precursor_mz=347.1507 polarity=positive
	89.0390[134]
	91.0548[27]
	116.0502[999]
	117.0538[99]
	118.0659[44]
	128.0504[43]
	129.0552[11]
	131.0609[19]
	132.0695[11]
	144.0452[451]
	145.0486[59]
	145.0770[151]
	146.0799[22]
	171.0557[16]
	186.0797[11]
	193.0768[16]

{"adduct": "[M+H]+", "candidate_formulas": "C20H18N4O2 (+1.3 ppm), C10H19FN10OS (-4.0 ppm), C19H22O6 (+5.2 ppm), C11H25F2N4O2PS (+8.8 ppm); 71 CHNOPSFCl formulas within 10 ppm", "formula": "C20H18N4O2", "fragments": "145.0770 C9H9N2+, 144.0452 C9H6NO+, 128.0504 C9H6N+, 118.0659 C8H8N+, 116.0502 C8H6N+", "smiles": "CNC(=O)Cn1ccc2ccc(NC(=O)c3ccc4cc[nH]c4c3)cc21", "instrument": "Bruker timsTOF Pro 2", "collision_energy": "60 eV", "ccs": "186.2"}
